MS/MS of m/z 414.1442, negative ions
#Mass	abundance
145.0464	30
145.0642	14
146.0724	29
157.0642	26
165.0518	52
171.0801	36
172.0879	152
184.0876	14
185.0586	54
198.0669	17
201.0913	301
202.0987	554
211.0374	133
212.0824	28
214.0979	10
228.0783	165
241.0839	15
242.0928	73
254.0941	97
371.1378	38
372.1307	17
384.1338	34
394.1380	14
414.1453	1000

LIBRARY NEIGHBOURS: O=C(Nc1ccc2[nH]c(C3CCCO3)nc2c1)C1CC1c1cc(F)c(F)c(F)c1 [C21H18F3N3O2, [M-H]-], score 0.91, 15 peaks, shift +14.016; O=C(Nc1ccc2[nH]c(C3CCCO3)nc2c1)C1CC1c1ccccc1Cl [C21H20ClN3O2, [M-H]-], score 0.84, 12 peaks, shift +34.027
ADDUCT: [M-H]-
FORMULA: C22H20F3N3O2
SMILES: O=C(Nc1ccc2[nH]c(C3CCCO3)nc2c1)C1CC1c1ccc(C(F)(F)F)cc1
INSTRUMENT: Bruker timsTOF Pro 2
COLLISION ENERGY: 40 eV
CCS: 197.5
